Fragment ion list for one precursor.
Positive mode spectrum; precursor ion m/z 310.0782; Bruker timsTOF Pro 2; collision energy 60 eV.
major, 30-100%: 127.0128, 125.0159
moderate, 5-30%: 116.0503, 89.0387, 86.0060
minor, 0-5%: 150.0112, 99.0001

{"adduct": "[M+H]+", "formula": "C14H16ClN3OS", "smiles": "CC1CN(c2nnc(Cc3ccc(Cl)cc3)s2)CCO1"}
